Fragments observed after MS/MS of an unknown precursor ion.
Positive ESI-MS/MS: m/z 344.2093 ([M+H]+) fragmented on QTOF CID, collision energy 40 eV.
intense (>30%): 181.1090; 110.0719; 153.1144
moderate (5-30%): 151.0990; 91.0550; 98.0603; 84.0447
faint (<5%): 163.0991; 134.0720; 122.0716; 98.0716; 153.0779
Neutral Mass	343.2008
Fragments	181.1090 C8H13N4O+, 153.1144 C7H13N4+, 110.0719 C5H8N3+
Diagnostic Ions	91.0550 = benzyl/tropylium
Formula	C18H25N5O2
Rdbe	9
Smiles	CCN(Cc1ccccc1)C(=O)CN1CCOC(c2nc(C)n[nH]2)C1
